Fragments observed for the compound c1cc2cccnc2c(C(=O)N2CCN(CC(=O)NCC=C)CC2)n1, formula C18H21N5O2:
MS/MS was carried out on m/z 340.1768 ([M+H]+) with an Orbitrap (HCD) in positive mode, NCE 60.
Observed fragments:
1) 147.055 100
2) 156.055 23 = C9H6N3+
3) 131.060 18 = C8H7N2+
4) 129.044 16 = C8H5N2+
5) 200.082 15 = C11H10N3O+
6) 98.084 13 = C5H10N2+
7) 97.076 6 = C5H9N2+
8) 70.065 6 = C4H8N+
9) 186.066 5 = C10H8N3O+
10) 157.076 4
11) 99.091 4 = C5H11N2+
12) 56.049 3 = C3H6N+
